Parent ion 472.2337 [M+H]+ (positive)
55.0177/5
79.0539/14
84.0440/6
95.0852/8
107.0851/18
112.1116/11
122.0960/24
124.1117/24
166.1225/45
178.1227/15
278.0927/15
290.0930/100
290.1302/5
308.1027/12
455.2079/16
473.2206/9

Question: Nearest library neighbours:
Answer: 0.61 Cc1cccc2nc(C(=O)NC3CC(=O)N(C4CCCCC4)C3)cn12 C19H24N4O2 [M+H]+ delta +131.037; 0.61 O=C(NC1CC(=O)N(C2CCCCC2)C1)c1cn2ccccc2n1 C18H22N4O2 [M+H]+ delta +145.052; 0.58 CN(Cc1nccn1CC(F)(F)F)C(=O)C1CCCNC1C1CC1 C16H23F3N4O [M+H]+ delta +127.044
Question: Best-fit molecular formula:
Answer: C27H29N5O3
Question: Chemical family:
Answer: Benzene and substituted derivatives / Diphenylethers
Question: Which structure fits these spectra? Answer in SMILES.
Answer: C=CC(=O)N1CCC(C2CCNc3c(C(N)=O)c(-c4ccc(Oc5ccccc5)cc4)nn32)CC1
Question: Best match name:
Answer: Zanubrutinib
Question: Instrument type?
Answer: Orbitrap ID-X
Question: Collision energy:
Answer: NCE 45
